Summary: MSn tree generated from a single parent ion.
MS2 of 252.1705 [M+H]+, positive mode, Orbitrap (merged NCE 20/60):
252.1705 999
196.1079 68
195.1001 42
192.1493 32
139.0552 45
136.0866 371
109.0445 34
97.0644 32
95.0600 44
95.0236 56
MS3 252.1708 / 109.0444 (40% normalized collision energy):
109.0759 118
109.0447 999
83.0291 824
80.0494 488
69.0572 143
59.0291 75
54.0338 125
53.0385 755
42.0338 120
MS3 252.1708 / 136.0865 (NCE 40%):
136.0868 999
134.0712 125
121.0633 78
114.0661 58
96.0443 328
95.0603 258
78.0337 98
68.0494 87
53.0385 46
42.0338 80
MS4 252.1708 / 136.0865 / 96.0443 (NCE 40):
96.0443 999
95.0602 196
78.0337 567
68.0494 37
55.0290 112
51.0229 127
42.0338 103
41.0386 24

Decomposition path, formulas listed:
C13H22N3O2+, minus C6H12O2 gives C7H10N3+
Formula: C13H21N3O2
Elucidated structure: COC(=O)C1CCn2c(nnc2CC(C)(C)C)C1
